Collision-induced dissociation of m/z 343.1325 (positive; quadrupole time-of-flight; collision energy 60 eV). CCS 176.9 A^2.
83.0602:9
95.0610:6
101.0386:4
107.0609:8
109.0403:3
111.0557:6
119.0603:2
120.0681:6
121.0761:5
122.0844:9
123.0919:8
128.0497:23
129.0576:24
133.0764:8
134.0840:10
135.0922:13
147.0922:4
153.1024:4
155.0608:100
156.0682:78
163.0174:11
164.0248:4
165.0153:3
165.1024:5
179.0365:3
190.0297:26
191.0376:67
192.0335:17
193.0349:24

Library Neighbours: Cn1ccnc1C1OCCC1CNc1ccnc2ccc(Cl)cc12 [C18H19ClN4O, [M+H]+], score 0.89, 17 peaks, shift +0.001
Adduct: [M+H]+
Neutral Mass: 342.1247
Formula: C18H19ClN4O
Smiles: C1(CNc2ccnc3c(Cl)cccc23)CCOC1c1nccn1C
